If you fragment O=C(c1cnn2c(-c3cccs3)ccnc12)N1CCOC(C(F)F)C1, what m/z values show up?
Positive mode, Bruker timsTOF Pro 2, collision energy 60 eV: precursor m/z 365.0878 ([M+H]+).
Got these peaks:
109.0110 = 0.07
121.0111 = 0.17
129.0453 = 0.13
146.0064 = 0.22
156.0562 = 0.14
173.0175 = 0.56
200.0285 = 0.92
228.0232 = 1.00 = C11H6N3OS+
